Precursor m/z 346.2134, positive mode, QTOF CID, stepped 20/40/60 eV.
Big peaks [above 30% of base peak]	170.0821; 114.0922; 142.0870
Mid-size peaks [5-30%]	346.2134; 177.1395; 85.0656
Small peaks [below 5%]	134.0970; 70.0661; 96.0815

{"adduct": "[M+H]+", "formula": "C19H27N3O3", "rdbe": "8", "smiles": "Cc1cccc(N2CCN(C(=O)CN3CCCCC(O)C3=O)CC2)c1", "name": "3-hydroxy-1-{2-[4-(3-methylphenyl)piperazin-1-yl]-2-oxoethyl}azepan-2-one"}
